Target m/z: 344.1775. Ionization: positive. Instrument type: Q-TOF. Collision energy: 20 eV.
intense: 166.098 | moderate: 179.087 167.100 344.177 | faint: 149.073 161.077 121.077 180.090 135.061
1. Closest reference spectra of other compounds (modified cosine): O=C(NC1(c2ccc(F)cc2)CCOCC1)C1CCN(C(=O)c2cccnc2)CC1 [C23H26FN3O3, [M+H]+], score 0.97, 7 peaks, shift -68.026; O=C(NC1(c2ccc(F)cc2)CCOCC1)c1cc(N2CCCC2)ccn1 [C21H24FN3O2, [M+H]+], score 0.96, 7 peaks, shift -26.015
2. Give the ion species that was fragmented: [M+H]+
3. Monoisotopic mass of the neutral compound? 343.1696
4. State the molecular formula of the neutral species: C19H22FN3O2
5. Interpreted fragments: 179.087 C11H12FO+, 166.098 C8H12N3O+, 161.077 C11H10F+
6. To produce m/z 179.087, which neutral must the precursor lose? C8H11N3O
7. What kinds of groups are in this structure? amide; benzene ring; pyridine; aryl fluoride
8. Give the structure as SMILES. CN(C)c1ccnc(C(=O)NC2(c3cccc(F)c3)CCOCC2)c1
9. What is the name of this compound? 4-(dimethylamino)-N-[4-(3-fluorophenyl)oxan-4-yl]pyridine-2-carboxamide
